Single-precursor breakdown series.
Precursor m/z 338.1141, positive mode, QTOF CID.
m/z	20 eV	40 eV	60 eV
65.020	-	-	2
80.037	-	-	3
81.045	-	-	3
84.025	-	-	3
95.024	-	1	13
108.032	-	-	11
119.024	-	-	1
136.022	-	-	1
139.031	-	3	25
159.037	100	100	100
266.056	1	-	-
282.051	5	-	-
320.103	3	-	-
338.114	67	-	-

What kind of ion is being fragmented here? [M+H]+
What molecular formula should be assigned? C16H17F2N3OS
Deduced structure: CC1(C)CN(C(=O)c2ccn(CC(F)F)n2)c2ccccc2S1
What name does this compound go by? 4-[1-(2,2-difluoroethyl)-1H-pyrazole-3-carbonyl]-2,2-dimethyl-3,4-dihydro-2H-1,4-benzothiazine
